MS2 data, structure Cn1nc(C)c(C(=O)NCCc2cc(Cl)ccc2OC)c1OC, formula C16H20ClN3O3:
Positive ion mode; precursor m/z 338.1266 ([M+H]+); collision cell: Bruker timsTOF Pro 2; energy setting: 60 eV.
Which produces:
strong (>30%): 103.0547 [C8H7+] 125.0716 [C6H9N2O+] 138.0430 139.0505 [C6H7N2O2+] 153.0667 [C7H9N2O2+] 154.0189
medium (5-30%): 111.0561 [C5H7N2O+] 112.0632 [C5H8N2O+]
